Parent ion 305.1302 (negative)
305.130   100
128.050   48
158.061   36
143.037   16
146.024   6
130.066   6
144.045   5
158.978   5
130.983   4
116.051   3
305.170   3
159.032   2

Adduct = [M-H]-
Candidate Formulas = C19H18N2O2 (+2.1 ppm), C9H16F2N8O2 (+3.4 ppm), C9H19FN8OS (-3.9 ppm); 20 CHNOPSFCl formulas within 5 ppm
Formula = C19H18N2O2
Groups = amide, methoxy, benzene ring, pyridine
Smiles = CCc1ccccc1NC(=O)c1ccnc2ccc(OC)cc12
Instrument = Orbitrap ID-X, MSn scans merged into one pseudo-MS2
Collision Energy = NCE 20/40/45/60 merged
